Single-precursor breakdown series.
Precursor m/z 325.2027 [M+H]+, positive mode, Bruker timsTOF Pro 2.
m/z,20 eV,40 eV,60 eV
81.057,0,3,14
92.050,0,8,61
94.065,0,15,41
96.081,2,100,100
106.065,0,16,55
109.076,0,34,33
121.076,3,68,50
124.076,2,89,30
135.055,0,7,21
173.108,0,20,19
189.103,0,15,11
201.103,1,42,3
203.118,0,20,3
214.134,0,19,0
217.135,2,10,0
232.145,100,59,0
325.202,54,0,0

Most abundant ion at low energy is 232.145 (C13H18N3O+); at high energy it is 96.081 (C6H10N+).
1. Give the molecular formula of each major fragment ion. 232.145 C13H18N3O+; 217.135 C13H17N2O+; 214.134 C13H16N3+; 203.118 C12H15N2O+; 201.103 C12H13N2O+; 189.103 C11H13N2O+; 173.108 C11H13N2+; 135.055 C7H7N2O+
2. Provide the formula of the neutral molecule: C19H24N4O
3. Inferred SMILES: Cc1ccc(NC(=O)C2CCN(CCc3ccncc3)CC2)nc1
